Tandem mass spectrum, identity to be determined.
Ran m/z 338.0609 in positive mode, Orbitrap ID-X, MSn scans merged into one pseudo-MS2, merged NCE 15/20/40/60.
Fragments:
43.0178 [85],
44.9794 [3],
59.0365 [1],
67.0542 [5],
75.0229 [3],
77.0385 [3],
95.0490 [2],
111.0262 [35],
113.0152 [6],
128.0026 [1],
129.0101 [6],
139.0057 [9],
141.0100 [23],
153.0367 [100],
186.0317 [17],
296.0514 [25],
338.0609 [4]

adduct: [M+H]+
formula: C16H16ClNO3S
smiles: O=C(COc1ccc(Cl)cc1)NCCc1ccc(C(C)=O)s1
